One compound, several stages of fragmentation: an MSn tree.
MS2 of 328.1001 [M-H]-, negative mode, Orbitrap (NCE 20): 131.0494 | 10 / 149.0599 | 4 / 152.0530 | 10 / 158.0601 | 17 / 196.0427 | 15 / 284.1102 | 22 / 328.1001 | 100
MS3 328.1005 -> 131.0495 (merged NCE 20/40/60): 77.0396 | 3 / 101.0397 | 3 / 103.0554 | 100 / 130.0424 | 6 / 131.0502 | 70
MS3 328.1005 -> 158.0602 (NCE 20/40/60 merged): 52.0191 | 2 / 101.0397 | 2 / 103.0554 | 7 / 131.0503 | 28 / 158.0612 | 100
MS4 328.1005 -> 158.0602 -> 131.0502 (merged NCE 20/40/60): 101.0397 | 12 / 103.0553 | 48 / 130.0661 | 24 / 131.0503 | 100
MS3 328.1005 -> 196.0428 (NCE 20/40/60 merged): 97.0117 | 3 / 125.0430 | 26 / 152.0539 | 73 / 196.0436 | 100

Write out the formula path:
C18H18NO3S- -(C9H11NO2S)-> C9H7O-
C18H18NO3S- -(C9H8O)-> C9H10NO2S-
1. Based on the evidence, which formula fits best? C18H19NO3S
2. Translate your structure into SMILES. O=C(CCc1ccccc1)Nc1sc2c(c1C(=O)O)CCCC2
